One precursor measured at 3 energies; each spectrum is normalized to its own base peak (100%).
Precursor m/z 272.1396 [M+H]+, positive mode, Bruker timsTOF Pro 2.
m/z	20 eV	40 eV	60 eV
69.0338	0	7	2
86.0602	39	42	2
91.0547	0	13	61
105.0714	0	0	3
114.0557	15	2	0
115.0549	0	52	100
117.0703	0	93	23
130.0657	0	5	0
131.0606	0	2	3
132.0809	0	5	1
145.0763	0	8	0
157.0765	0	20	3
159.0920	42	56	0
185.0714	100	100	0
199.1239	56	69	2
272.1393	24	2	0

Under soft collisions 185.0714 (C11H9N2O+) leads; under hard collisions 115.0549 (C9H7+) leads.
fragments: 199.1239 C13H15N2+; 185.0714 C11H9N2O+; 159.0920 C10H11N2+; 157.0765 C10H9N2+; 117.0703 C9H9+; 115.0549 C9H7+; 91.0547 C7H7+; 86.0602 C4H8NO+
formula: C15H17N3O2
smiles: CC(C)(C(N)=O)c1nc(-c2ccc3c(c2)CCC3)no1
